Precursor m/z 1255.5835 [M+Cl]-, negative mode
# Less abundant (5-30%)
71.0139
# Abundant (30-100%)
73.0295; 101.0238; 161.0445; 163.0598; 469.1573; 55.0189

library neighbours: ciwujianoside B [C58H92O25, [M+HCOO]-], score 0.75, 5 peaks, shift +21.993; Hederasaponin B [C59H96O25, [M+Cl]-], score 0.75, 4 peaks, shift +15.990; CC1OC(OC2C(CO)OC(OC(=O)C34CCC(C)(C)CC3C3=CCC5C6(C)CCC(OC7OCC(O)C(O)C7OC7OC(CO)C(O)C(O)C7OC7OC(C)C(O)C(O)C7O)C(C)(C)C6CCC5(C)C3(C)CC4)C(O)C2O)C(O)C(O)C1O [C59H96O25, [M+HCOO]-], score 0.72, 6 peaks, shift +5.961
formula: C59H96O26
np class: Terpenoids; Triterpenoids; Oleanane triterpenoids
groups: ester, alcohol, glycoside
smiles: C1(O)COC(OC2CCC3(C)C(CCC4(C)C3CC=C3C5CC(C)(C)CCC5(C(=O)OC5OC(COC6OC(CO)C(OC7OC(C)C(O)C(O)C7O)C(O)C6O)C(O)C(O)C5O)CCC34C)C2(C)C)C(OC2OC(CO)C(O)C(O)C2O)C1O
name: Ciwujianoside A1
instrument: Orbitrap ID-X, MSn scans merged into one pseudo-MS2
collision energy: NCE 20/30/40/60 merged
